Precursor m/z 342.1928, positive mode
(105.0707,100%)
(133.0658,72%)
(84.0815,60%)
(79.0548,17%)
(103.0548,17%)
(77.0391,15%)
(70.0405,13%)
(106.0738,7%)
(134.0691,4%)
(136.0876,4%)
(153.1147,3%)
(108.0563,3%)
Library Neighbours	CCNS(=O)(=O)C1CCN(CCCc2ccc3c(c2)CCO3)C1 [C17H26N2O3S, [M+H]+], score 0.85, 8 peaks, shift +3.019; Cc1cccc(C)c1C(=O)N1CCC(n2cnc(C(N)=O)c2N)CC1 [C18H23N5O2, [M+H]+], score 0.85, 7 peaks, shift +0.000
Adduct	[M+H]+
Candidate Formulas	C18H23N5O2 (+1.0 ppm), C15H29F2NO3S (+5.6 ppm), C12H25F2N5O4 (-5.7 ppm), C15H33ClNO3P (-9.2 ppm); 32 CHNOPSFCl formulas within 10 ppm
Formula	C18H23N5O2
Smiles	c1(C2CCCCN2C(=O)CNC(=O)c2cc(C)cc(C)c2)nc[nH]n1
Instrument	Bruker timsTOF Pro 2
Collision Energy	60 eV
Ccs	187.1
